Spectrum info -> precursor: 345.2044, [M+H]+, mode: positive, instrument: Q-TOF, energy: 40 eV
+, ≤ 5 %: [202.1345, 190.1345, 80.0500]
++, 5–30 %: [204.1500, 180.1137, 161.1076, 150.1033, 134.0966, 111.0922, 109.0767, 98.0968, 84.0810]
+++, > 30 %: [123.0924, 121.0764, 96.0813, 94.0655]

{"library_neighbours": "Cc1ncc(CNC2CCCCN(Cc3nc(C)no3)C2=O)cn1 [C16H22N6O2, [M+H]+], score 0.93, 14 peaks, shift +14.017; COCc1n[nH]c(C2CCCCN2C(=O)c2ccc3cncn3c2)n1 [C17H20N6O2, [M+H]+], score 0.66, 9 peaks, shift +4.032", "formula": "C17H24N6O2", "smiles": "C(NC1CCCCN(Cc2nc(C)no2)C1=O)c1cnc(CC)nc1"}
